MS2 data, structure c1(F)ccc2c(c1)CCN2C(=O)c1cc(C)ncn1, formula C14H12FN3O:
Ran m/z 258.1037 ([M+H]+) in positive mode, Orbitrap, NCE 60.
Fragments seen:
Abundant, 30-100%: 66.0335 93.0443 [C5H5N2+] 136.0553 [C8H7FN+] 137.0631 [C8H8FN+]
Less abundant, 5-30%: 52.0180 [C3H2N+] 94.0522 [C5H6N2+] 95.0600 [C5H7N2+] 109.0444 [C7H6F+]
Low abundance, 0-5%: 42.0337 [C2H4N+] 56.0492
